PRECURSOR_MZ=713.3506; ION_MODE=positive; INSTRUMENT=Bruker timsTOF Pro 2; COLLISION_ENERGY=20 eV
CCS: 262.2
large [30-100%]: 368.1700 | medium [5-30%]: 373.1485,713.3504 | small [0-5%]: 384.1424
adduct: [2M+Na]+
neutral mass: 345.1801
formula: C17H23N5O3
fragments: 368.1700 C17H23N5NaO3+
